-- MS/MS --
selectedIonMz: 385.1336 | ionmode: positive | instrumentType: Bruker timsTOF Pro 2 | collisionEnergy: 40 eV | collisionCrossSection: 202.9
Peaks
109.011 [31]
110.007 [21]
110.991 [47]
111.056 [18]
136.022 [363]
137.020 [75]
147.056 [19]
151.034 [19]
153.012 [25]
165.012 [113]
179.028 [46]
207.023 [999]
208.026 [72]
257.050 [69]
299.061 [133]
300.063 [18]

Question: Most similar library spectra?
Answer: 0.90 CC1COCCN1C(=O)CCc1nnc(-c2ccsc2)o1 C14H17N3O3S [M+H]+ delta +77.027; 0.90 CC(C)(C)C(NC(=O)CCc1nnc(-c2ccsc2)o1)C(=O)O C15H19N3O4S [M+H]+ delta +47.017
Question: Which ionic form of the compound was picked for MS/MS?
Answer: [M+H]+
Question: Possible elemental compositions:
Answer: C18H28Cl2F2S (+1.7 ppm), C19H20N4O3S (+1.9 ppm), C10H21ClN8O6 (-2.4 ppm), C20H21N2O4P (+6.3 ppm), C19H25FO3S2 (+8.9 ppm); 134 CHNOPSFCl formulas within 10 ppm
Question: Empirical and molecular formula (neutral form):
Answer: C19H20N4O3S
Question: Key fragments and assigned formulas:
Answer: 299.061 C14H11N4O2S+, 179.028 C8H7N2OS+, 165.012 C7H5N2OS+
Question: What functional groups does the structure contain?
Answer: amide; pyridine; thiophene
Question: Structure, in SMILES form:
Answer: O=C(CCc1nnc(-c2ccsc2)o1)Nc1ccc(OC2CCCC2)nc1
